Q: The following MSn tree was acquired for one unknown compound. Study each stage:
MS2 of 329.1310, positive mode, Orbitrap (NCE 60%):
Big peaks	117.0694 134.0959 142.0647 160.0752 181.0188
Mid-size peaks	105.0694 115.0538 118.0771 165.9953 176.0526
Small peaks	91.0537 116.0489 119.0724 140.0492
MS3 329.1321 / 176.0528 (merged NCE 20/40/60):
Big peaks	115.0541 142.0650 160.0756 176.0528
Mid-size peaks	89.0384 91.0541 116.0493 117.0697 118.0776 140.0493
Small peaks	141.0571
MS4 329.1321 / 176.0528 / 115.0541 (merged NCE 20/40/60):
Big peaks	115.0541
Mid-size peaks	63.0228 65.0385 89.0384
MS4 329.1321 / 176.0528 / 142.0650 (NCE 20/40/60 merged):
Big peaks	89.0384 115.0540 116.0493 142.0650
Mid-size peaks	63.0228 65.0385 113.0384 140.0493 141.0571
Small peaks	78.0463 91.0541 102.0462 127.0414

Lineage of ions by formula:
C18H21N2O2S+, minus C8H11NO2 gives C10H10NS+, minus CH3NS gives C9H7+
C18H21N2O2S+, minus C8H11NO2 gives C10H10NS+, minus H2S gives C10H8N+
Adduct: [M+H]+
Formula: C18H20N2O2S
Name: N-(2,5-dimethoxyphenyl)-3,4-dihydro-2(1H)-isoquinolinecarbothioamide
Smiles: COc1ccc(OC)c(NC(=S)N2CCc3ccccc3C2)c1
